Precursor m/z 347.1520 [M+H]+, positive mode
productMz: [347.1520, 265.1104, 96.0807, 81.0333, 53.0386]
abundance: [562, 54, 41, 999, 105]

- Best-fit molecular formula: C19H23ClN2O2
- Write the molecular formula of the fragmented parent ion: C19H24ClN2O2+
- Major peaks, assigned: 265.1104 C14H18ClN2O+, 96.0807 C6H10N+, 81.0333 C5H5O+, 53.0386 C4H5+
- Best-matching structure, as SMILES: O=C(Cc1ccc(Cl)cc1)NCC1CCN(Cc2ccco2)CC1
- Instrument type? Orbitrap ID-X, MSn scans merged into one pseudo-MS2
- Energy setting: stepped or merged NCE 20/30/40/45/60
